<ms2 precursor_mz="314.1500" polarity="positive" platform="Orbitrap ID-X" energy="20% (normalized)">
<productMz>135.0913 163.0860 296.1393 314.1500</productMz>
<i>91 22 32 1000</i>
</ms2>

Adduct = [M+H]+
Candidate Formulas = C17H19N3O3 (+0.3 ppm), C15H21F2N3S (+1.0 ppm), C9H23N5O5S (+2.3 ppm), C12H20ClN7O (+3.0 ppm), C14H20FN3O4 (-3.4 ppm); 17 CHNOPSFCl formulas within 5 ppm
Formula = C17H19N3O3
Fragments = 296.1393 C17H18N3O2+, 135.0913 C8H11N2+
Neutral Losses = H2O (water) to 296.1393
Smiles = O=C(Cc1cn2c(n1)CCCC2)NCc1ccc(C(=O)O)cc1
